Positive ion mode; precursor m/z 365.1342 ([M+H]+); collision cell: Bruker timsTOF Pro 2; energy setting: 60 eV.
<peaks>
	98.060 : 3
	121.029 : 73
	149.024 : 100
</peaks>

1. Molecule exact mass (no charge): 364.1271
2. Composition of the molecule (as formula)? C17H20N2O7
3. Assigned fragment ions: 149.024 C8H5O3+; 121.029 C7H5O2+
4. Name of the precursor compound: 2-(N-{[4-(1,3-dioxaindane-5-carbonyl)morpholin-2-yl]methyl}acetamido)acetic acid
5. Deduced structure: CC(=O)N(CC(=O)O)CC1CN(C(=O)c2ccc3c(c2)OCO3)CCO1
